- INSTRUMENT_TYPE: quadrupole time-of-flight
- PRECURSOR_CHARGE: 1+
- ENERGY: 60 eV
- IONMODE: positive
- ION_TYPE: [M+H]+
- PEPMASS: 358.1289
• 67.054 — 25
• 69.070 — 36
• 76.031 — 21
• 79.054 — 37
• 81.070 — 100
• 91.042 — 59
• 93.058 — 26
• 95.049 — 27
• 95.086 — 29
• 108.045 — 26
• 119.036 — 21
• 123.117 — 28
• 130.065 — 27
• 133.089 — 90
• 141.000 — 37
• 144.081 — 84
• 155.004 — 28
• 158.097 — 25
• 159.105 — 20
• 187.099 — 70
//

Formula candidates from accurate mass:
C10H21FN5O6P (+0.8 ppm), C17H21F2NO3S (+1.7 ppm), C9H17F6N5O3 (-5.4 ppm); 75 CHNOPSFCl formulas within 10 ppm
State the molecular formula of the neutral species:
C17H21F2NO3S
Structure, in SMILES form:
CC(C)=CC1C(C(=O)Nc2ccc(S(=O)(=O)C(F)F)cc2)C1(C)C
